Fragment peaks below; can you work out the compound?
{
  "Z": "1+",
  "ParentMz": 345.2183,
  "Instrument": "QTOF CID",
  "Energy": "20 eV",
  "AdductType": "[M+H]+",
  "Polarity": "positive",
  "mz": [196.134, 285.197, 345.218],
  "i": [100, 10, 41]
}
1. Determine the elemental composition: C20H28N2O3
2. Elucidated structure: COC(=O)C1N(C(C)C(=O)Nc2c(C)cccc2C)CC12CCCC2
